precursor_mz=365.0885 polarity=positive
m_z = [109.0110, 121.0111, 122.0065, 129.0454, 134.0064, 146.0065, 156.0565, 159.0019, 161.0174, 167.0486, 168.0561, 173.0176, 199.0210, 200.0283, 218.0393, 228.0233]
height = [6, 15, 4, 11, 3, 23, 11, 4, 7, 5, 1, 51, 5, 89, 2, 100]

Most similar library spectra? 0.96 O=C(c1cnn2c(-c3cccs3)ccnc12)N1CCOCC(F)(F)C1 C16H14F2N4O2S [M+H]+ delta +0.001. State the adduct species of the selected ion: [M+H]+. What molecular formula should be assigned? C16H14F2N4O2S. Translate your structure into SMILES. O=C(c1cnn2c(-c3cccs3)ccnc12)N1CCC(OC(F)F)C1. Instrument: Bruker timsTOF Pro 2. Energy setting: 60 eV. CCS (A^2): 178.2.
